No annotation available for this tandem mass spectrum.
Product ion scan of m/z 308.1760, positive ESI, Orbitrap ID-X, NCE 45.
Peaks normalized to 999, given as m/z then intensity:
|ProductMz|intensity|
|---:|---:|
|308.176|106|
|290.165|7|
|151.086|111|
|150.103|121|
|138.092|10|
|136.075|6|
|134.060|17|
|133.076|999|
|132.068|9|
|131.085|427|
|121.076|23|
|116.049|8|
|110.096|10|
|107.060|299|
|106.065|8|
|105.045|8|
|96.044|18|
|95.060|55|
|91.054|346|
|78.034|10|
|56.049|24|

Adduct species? [M+H]+
Formula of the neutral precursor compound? C19H21N3O
Structure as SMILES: O=C(NC1CN(c2ccccn2)C1)C1CCCc2ccccc21
